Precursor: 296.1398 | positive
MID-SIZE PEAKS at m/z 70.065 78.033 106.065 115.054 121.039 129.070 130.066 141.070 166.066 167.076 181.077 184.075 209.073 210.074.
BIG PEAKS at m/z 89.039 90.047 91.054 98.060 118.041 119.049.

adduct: [M+H]+
formula: C17H17N3O2
precursor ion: C17H18N3O2+
fragments: 119.049 C8H7O+; 98.060 C5H8NO+; 91.054 C7H7+; 90.047 C7H6+; 89.039 C7H5+
diagnostic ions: 91.054 = benzyl/tropylium
rdbe: 11
groups: amide; lactam; benzene ring; pyridine
smiles: O=C(Nc1cccnc1)c1cccc(CN2CCCC2=O)c1
instrument: Bruker timsTOF Pro 2
collision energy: 60 eV
ccs: 170.5
